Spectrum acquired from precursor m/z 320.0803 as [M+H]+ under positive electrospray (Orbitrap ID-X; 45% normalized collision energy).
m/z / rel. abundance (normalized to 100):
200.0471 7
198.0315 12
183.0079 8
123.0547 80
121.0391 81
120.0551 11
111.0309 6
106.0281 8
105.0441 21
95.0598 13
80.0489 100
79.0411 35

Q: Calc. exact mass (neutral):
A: 319.0724
Q: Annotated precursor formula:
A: C15H15ClN3O3+
Q: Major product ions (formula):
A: 123.0547 C6H7N2O+, 121.0391 C6H5N2O+, 80.0489 C5H6N+
Q: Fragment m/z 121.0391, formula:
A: C6H5N2O+
Q: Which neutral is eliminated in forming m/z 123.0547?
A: C9H8ClNO2
Q: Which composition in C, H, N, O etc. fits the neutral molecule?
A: C15H14ClN3O3
Q: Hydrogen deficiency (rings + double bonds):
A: 10
Q: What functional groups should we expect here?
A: amide, methoxy, benzene ring, pyridine, aryl chloride
Q: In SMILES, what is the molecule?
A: COc1cc(Cl)c(C=NNC(=O)c2ccncc2)cc1OC
